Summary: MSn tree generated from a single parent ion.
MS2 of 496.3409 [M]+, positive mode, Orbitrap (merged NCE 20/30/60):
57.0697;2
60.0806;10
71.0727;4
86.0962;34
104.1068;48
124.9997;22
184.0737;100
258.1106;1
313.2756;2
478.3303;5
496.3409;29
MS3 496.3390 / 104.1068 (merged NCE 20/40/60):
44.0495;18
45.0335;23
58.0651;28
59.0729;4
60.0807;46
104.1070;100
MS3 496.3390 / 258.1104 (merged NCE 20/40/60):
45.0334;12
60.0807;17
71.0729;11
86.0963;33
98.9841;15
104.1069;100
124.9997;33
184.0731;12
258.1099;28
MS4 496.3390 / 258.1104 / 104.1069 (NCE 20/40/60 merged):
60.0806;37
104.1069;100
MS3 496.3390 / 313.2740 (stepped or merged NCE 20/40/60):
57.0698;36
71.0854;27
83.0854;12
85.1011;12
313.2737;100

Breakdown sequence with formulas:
C24H51NO7P+, minus C19H37O6P gives C5H14NO+
C24H51NO7P+, minus C16H30O gives C8H21NO6P+, minus C3H7O5P gives C5H14NO+
C24H51NO7P+, minus C5H14NO4P gives C19H37O3+
1. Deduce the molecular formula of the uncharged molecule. C24H51NO7P+
2. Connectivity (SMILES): CCCCCCCCCCCCCCCC(=O)OCC(O)COP(=O)(O)OCC[N+](C)(C)C
